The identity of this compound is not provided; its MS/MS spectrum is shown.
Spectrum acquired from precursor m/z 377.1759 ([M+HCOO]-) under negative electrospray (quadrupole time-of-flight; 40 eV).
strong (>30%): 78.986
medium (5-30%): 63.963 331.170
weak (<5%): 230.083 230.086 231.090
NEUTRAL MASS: 332.1770
FRAGMENTS: 331.170 C15H27N2O4S-, 78.986 CH3O2S-, 63.963 O2S-
FORMULA: C15H28N2O4S
RDBE: 3
SMILES: CC(C)NC(=O)CCCC(=O)NC1CCCC(S(C)(=O)=O)C1
NAME: N'-(3-methanesulfonylcyclohexyl)-N-(propan-2-yl)pentanediamide
